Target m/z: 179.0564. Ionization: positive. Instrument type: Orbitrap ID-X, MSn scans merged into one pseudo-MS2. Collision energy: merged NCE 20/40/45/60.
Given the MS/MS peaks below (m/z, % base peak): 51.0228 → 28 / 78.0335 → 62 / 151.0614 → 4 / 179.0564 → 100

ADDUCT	[M+H]+
FORMULA	C7H6N4O2
NEUTRAL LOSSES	CO (carbon monoxide) to 151.0614
GROUPS	carboxylic acid; pyridine
SMILES	Cn1nnc2c(C(=O)O)ccnc21
